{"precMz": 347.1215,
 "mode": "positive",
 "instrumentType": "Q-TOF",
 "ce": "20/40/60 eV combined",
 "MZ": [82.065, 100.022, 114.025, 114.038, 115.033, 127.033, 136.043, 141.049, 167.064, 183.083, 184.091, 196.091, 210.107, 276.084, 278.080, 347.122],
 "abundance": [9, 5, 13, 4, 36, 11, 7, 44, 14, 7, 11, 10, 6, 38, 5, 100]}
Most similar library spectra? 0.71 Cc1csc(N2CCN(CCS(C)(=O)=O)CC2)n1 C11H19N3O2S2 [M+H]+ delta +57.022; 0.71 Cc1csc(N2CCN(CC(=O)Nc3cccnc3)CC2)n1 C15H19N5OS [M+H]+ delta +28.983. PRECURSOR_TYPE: [M+H]+. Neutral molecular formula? C13H22N4O3S2. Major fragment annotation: 276.084 C10H18N3O2S2+; 196.091 C9H14N3S+; 184.091 C8H14N3S+; 167.064 C8H11N2S+; 141.049 C6H9N2S+; 127.033 C5H7N2S+; 115.033 C4H7N2S+; 114.025 C4H6N2S+. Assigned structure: Cc1csc(N2CCN(CCS(=O)(=O)CCC(N)=O)CC2)n1.
